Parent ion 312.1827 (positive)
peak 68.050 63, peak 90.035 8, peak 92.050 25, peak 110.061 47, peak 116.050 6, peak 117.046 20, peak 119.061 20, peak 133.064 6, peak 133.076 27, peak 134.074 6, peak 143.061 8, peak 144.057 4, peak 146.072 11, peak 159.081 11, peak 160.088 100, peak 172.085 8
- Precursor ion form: [M+H]+
- Neutral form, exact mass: 311.1746
- Formula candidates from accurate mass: C17H21N5O (+2.6 ppm), C14H31ClNO2P (-8.6 ppm), C11H26ClN5O3 (+9.7 ppm); 20 CHNOPSFCl formulas within 10 ppm
- What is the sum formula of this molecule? C17H21N5O
- Identify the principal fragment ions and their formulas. 160.088 C9H10N3+, 110.061 C6H8NO+, 68.050 C4H6N+
- Inferred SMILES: Cc1ccc(C#N)c(N2CCN(Cc3c(C)noc3C)CC2)n1
- Instrument: Bruker timsTOF Pro 2
- Which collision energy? 60 eV
- Collision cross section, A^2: 180.0
